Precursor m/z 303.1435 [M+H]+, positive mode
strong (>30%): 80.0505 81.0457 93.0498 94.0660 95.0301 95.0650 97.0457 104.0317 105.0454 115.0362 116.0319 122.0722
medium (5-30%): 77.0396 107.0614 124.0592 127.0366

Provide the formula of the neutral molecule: C13H17F3N4O. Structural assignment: Cc1cc(NCC23CNCC2(C(F)(F)F)C3)nc(CO)n1. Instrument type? Bruker timsTOF Pro 2. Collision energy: 60 eV. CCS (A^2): 169.0.
